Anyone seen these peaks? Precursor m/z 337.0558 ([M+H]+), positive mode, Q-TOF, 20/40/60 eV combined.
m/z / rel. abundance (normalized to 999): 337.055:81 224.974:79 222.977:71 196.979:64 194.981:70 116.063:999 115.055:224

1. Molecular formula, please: C15H17BrN2O2
2. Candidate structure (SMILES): NC(=O)C1CCN(C(=O)C2(c3cccc(Br)c3)CC2)C1
